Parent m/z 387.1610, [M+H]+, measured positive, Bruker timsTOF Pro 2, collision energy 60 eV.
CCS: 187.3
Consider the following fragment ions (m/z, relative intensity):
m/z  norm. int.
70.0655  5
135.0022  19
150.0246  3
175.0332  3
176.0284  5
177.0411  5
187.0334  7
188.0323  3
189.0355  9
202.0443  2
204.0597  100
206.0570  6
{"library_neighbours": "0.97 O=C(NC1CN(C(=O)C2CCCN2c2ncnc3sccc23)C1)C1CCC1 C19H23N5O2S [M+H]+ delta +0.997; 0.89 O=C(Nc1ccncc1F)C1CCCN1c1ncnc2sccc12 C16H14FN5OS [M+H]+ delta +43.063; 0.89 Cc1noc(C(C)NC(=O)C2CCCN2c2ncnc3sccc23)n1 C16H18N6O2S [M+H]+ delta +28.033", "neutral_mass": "386.1525", "formula": "C18H22N6O2S", "fragments": "204.0597 C10H10N3S+; 187.0334 C10H7N2S+; 176.0284 C8H6N3S+; 135.0022 C6H3N2S+; 70.0655 C4H8N+", "smiles": "CC(C)c1noc(CCNC(=O)C2CCCN2c2ncnc3sccc23)n1"}
